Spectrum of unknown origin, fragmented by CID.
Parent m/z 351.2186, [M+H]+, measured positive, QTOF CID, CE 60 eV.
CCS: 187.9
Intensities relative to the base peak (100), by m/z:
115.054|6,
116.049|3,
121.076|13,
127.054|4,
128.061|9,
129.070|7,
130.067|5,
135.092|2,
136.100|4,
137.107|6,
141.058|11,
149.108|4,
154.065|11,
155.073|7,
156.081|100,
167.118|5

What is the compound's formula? C21H26N4O. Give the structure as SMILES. CCn1ccnc1C1OCCC1CNCc1ccc2nc(C)ccc2c1.
